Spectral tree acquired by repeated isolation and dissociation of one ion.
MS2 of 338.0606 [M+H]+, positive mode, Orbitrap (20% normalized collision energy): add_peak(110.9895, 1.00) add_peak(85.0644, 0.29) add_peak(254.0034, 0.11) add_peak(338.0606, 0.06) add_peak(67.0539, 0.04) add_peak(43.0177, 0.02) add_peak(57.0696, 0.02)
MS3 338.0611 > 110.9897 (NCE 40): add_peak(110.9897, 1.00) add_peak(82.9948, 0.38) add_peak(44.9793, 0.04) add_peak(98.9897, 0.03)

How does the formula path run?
C16H17ClNO3S+ -(C11H14ClNO2)-> C5H3OS+
{"formula": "C16H16ClNO3S", "smiles": "O=C(Nc1cc(Cl)ccc1OCC1CCCO1)c1cccs1"}
